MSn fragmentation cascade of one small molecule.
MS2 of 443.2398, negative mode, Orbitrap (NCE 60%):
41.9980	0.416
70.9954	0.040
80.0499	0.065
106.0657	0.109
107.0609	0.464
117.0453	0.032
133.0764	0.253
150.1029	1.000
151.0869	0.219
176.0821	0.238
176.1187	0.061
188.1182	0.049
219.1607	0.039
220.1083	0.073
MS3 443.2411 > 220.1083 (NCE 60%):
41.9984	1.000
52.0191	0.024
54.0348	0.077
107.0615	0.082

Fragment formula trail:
C22H31N6O4- -(C11H17N3O2)-> C11H14N3O2-
Name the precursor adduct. [M+HCOO]-. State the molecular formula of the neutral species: C21H30N6O2. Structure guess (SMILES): Cc1cc(N2CCN(C(=O)c3n[nH]c4c3CC(C)OC4C)CC2)nc(C(C)C)n1.
